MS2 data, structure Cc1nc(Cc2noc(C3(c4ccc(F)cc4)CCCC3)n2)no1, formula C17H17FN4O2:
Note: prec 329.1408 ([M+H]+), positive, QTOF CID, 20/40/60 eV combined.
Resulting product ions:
peak(109.045, 100) [C7H6F+] | peak(163.092, 49) [C11H12F+] | peak(329.142, 31) [C17H18FN4O2+] | peak(83.029, 4)
Ion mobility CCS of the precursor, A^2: 172.4
